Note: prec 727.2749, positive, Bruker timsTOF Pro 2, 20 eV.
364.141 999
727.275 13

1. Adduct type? [2M+H]+
2. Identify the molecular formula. C19H17N5O3
3. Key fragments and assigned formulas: 364.141 C19H18N5O3+
